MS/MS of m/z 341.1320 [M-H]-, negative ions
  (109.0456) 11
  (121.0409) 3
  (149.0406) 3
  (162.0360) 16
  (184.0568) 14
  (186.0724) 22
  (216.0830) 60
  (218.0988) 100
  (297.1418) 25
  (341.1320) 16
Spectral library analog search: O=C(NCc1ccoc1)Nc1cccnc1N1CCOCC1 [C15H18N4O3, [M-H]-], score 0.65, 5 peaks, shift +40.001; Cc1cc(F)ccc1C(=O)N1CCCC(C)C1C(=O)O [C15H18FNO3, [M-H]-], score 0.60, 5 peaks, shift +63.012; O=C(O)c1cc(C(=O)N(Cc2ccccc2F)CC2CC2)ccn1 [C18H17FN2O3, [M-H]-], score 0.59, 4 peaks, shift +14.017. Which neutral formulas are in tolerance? C19H22N2O2S (-2.7 ppm), C19H19FN2O3 (+3.8 ppm), C11H20F6N2O3 (+4.3 ppm); 34 CHNOPSFCl formulas within 5 ppm. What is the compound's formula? C19H19FN2O3. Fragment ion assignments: 297.1418 C18H18FN2O-, 218.0988 C13H13FNO-, 186.0724 C12H9FN-, 162.0360 C9H5FNO-, 109.0456 C7H6F-. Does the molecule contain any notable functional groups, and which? carboxylic acid, amide, benzene ring, pyridine, piperidine, aryl fluoride. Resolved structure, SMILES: c1(F)ccc(CC2CCCCN2C(=O)c2cccc(C(=O)O)n2)cc1. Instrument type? Orbitrap ID-X. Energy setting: 30% (normalized).
